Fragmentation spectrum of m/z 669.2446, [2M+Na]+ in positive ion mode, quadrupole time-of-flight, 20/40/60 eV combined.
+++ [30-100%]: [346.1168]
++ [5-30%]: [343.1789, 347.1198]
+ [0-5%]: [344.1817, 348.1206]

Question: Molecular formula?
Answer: C18H17N3O3
Question: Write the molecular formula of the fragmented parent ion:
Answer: C36H34N6NaO6+
Question: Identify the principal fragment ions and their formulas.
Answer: 346.1168 C18H17N3NaO3+
Question: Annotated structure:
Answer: O=C(NCc1noc(-c2ccco2)n1)C1CCCc2ccccc21
